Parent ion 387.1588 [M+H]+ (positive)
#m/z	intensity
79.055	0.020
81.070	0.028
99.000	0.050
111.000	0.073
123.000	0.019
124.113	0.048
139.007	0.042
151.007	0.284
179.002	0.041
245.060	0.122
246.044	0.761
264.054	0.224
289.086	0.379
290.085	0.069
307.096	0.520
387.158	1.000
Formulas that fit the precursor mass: C10H26N8O4S2 (-0.8 ppm), C20H23ClN4O2 (+1.5 ppm), C20H22F4O3 (+2.6 ppm), C18H19FN6O3 (+3.3 ppm), C17H23FN2O7 (+6.7 ppm); 111 CHNOPSFCl formulas within 10 ppm
What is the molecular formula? C20H23ClN4O2
Which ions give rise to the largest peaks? 307.096 C14H16ClN4O2+; 289.086 C14H14ClN4O+; 246.044 C12H9ClN3O+; 124.113 C8H14N+; 111.000 C6H4Cl+
Output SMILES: O=C(c1nc(C2CC2)n(-c2ccccc2Cl)n1)N1CCOC2(CCCC2)C1
Instrument: Bruker timsTOF Pro 2
CE: stepped 20/40/60 eV
CCS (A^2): 190.8
